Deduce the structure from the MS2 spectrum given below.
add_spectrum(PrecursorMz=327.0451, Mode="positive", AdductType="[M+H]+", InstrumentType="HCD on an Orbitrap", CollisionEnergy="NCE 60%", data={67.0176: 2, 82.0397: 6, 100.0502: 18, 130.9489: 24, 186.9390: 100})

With [M+H]+ as the ion type, we get M = 327.0451 - 1.0073 = 326.0378.
The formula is C12H15BrN4O2 (0.0 ppm, RDBE 7).
How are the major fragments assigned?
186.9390 C6H4BrO2+, loss of C6H12N4
130.9489 C4H4Br+, loss of C8H12N4O2
82.0397 C3H4N3+, loss of C9H12BrNO2
Assigned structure o1c(Br)cc(C)c1C(=O)NCc1nncn1C(C)C; molecular formula C12H15BrN4O2.
